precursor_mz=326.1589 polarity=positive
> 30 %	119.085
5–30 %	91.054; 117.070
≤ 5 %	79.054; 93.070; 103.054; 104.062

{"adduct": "[M+H]+", "candidate_formulas": "C15H18F3N5 (+0.6 ppm), C10H24FN7S2 (-0.7 ppm), C17H24FNO2S (+1.4 ppm), C9H20FN7O5 (+1.9 ppm), C12H19F4N5O (-2.9 ppm); 14 CHNOPSFCl formulas within 5 ppm", "formula": "C15H18F3N5", "precursor_ion": "C15H19F3N5+", "groups": "secondary amine; benzene ring; pyrrolidine; trifluoromethyl", "smiles": "Cc1cccc(C)c1Cn1nnc(C2(C(F)(F)F)CCCN2)n1", "instrument": "Orbitrap ID-X", "collision_energy": "60% (normalized)"}
